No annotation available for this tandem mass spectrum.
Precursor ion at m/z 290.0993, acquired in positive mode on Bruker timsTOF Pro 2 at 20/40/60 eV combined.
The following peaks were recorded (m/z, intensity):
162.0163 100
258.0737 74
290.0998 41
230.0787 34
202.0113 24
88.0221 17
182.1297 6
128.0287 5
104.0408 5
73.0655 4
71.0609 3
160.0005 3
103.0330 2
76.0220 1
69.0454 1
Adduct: [M+H]+
What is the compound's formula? C11H19N3O2S2
What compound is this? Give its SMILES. COC(=O)C(Sc1nnc(N(C)C)s1)C(C)(C)C
